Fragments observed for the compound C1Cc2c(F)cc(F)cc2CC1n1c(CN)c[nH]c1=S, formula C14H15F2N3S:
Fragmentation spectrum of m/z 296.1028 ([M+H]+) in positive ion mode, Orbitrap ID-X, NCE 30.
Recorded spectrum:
113.0165 / 100 C4H5N2S+, 130.0432 / 7 C4H8N3S+, 167.0668 / 20 C10H9F2+, 296.1041 / 3 C14H16F2N3S+
